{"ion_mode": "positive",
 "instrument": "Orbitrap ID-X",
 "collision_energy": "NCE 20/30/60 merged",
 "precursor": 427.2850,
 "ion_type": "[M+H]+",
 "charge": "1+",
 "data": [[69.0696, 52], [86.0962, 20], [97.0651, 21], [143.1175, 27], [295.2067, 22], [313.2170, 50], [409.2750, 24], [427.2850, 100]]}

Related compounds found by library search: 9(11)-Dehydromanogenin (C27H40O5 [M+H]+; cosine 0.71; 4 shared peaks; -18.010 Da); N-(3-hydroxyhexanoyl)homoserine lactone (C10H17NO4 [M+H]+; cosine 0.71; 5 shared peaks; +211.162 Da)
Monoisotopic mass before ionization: 426.2770
Formula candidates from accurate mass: C18H32F2N10 (-0.5 ppm), C27H38O4 (+1.7 ppm), C21H39N4O3P (+4.1 ppm); 27 CHNOPSFCl formulas within 5 ppm
Best-fit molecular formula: C27H38O4
Ion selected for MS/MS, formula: C27H39O4+
Annotate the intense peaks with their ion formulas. 409.2750 C27H37O3+; 313.2170 C21H29O2+; 295.2067 C21H27O+; 97.0651 C6H9O+; 69.0696 C5H9+
Rings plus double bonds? 9
Structural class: Lipids and lipid-like molecules / Prenol lipids
Canonical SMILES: CC1CCC2(OC1)OC1CC3C4CCC5=CC(=O)CCC5(C)C4CC(=O)C3(C)C1C2C
Proper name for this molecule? (25R)-Spirost-4-ene-3,12-dione
